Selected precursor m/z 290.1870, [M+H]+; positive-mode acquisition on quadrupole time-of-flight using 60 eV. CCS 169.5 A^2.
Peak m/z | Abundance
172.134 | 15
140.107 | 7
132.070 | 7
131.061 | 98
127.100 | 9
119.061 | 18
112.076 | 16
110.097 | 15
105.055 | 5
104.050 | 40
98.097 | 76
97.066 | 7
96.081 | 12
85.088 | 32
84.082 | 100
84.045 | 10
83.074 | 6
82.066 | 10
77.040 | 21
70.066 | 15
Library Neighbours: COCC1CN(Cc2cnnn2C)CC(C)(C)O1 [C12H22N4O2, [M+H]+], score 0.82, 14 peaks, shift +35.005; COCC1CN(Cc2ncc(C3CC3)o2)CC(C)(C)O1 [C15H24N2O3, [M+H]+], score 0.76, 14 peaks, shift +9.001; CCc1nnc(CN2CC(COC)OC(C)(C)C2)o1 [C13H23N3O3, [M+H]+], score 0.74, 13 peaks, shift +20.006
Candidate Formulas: C13H24FN3O3 (-1.5 ppm), C16H23N3O2 (+2.4 ppm), C14H28NO3P (-3.3 ppm), C11H23F4N3O (+6.9 ppm), C9H20FN9O (+7.7 ppm); 9 CHNOPSFCl formulas within 10 ppm
Formula: C16H23N3O2
Fragments: 131.061 C8H7N2+; 119.061 C7H7N2+; 98.097 C6H12N+; 84.082 C5H10N+; 77.040 C6H5+
Groups: methoxy, tertiary amine, benzene ring, morpholine, imidazole
Smiles: c1(CN2CC(COC)OC(C)(C)C2)nc2ccccc2[nH]1
